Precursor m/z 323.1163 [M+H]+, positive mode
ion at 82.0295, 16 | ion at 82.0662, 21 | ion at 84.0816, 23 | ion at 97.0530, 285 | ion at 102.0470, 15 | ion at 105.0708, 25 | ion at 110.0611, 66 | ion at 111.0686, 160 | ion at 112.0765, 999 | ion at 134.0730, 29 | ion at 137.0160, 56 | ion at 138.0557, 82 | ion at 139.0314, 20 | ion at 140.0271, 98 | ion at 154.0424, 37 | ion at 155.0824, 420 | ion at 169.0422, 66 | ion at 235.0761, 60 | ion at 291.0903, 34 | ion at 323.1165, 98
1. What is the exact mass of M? 322.1084
2. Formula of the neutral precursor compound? C16H19ClN2O3
3. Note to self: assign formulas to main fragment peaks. 155.0824 C7H11N2O2+, 112.0765 C6H10NO+, 97.0530 C5H7NO+
4. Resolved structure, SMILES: CCc1nc(C)c(C(=O)NC(COC)c2cccc(Cl)c2)o1
5. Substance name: N-[1-(3-chlorophenyl)-2-methoxyethyl]-2-ethyl-4-methyl-1,3-oxazole-5-carboxamide
6. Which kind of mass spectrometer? Bruker timsTOF Pro 2
7. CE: 40 eV
8. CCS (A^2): 184.7
